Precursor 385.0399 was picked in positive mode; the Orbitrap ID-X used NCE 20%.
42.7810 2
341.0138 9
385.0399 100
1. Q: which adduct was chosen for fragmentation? [M+H]+
2. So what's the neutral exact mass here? 384.0335
3. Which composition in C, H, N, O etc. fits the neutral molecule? C15H17IN2O2
4. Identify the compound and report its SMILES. C1COCCN1C1=CCCN(c2ccc(I)cc2)C1=O
